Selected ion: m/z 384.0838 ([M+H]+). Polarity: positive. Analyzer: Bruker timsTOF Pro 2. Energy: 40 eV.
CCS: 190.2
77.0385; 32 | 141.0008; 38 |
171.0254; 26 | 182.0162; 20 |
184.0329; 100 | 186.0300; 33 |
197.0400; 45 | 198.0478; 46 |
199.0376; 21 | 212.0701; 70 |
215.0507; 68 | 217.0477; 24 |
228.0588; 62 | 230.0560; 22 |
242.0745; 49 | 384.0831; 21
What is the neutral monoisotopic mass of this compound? 383.0758
Write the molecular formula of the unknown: C18H19ClFNO3S
Structure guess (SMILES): O=S(=O)(CCN1CCOC(c2ccc(F)c(Cl)c2)C1)c1ccccc1
